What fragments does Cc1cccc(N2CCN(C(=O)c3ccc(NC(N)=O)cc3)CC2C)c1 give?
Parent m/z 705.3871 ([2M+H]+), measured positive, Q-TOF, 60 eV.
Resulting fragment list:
(120.045,184) (C7H6NO+),(121.030,21),(146.024,85) (C8H4NO2+),(163.051,999) (C8H7N2O2+)
